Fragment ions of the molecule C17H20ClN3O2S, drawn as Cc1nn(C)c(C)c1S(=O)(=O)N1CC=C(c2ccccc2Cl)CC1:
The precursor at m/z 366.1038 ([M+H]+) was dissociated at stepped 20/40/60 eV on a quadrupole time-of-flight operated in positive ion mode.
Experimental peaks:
(366.105 100) | (110.085 47) | (202.065 42) | (192.058 6) | (175.054 5) | (109.077 4) | (173.039 3) | (127.088 3)
Ion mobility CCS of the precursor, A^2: 177.9
